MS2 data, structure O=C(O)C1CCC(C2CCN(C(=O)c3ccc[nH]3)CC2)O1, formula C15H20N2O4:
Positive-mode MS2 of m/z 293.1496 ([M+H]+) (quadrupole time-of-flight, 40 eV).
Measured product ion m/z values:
+++ (above 30% of base peak): 200.1286 154.1230 | ++ (5-30%): 94.0293 87.0446 | + (below 5%): 110.0973 158.0815 93.0703 69.0341 115.0394 107.0864
CCS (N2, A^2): 161.6
